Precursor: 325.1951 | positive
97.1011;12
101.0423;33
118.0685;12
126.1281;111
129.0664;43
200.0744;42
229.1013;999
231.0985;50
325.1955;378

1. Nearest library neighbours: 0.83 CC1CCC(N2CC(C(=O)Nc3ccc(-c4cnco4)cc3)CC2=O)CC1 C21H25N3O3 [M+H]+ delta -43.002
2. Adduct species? [M+H]+
3. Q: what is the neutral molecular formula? C17H28N2O2S
4. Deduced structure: O=C(NC1CCSCC1)C1CC(=O)N(C2CCCCCC2)C1
5. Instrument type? Bruker timsTOF Pro 2
6. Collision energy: 20 eV
7. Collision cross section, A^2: 189.7
